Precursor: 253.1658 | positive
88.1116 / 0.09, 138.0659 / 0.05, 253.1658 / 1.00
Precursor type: [M+H]+
Composition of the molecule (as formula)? C12H20N4O2
Assigned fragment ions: 138.0659 C6H8N3O+; 88.1116 C5H14N+
SMILES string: CC(C)CCNC(=O)C1CCn2c(n[nH]c2=O)C1
Which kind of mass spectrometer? Orbitrap ID-X
Which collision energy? NCE 20%
